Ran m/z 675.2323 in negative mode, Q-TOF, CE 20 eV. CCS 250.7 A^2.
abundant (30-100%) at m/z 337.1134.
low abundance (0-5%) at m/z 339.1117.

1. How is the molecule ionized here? [2M-H]-
2. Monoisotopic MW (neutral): 338.1201
3. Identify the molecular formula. C18H18N4OS
